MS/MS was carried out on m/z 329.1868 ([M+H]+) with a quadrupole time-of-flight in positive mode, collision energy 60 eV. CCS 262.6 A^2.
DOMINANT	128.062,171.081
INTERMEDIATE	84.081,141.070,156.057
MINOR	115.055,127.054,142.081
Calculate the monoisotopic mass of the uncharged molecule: 328.1787
Precursor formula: C19H25N2O3+
Top-ranked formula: C19H24N2O3
What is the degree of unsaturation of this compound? 9
Key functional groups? methoxy; urea; benzene ring; piperidine
Top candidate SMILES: COc1ccc2cc(CNC(=O)N3CCCC(OC)C3)ccc2c1
